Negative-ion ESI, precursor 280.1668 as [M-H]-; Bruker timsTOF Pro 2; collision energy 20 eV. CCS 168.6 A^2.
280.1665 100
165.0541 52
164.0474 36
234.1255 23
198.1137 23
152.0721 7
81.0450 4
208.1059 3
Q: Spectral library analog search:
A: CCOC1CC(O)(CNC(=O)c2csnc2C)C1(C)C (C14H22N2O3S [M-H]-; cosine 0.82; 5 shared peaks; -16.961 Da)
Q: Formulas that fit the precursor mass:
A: C14H23N3O3 (+0.5 ppm), C12H28NO4P (-5.4 ppm), C12H22F3N3O (+9.2 ppm); 11 CHNOPSFCl formulas within 10 ppm
Q: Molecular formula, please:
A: C14H23N3O3
Q: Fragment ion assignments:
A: 234.1255 C12H16N3O2-, 165.0541 C9H9O3-, 164.0474 C7H6N3O2-
Q: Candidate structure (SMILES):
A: CCOC1CC(O)(CNC(=O)c2cnn(C)c2)C1(C)C
